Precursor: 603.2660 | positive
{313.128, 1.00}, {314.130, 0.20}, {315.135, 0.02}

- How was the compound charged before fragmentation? [2M+Na]+
- Give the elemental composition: C14H18N4O3
- Give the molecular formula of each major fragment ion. 313.128 C14H18N4NaO3+
- MS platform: Bruker timsTOF Pro 2
- Collision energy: stepped 20/40/60 eV
- CCS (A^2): 235.8
